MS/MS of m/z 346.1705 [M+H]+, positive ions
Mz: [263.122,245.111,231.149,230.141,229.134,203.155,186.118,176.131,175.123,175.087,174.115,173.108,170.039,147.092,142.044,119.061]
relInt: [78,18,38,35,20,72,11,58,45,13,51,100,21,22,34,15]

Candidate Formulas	C17H23N5OS (+2.6 ppm), C15H25FN3O3P (+4.3 ppm), C13H23N5O6 (-4.7 ppm), C12H28ClN3O6 (-10.0 ppm); 46 CHNOPSFCl formulas within 10 ppm
Formula	C17H23N5OS
Precursor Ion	C17H24N5OS+
Smiles	CC(Sc1nncn1C)C(=O)Nc1ccccc1N1CCCCC1
Instrument	Bruker timsTOF Pro 2
Collision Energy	40 eV
Ccs	178.4
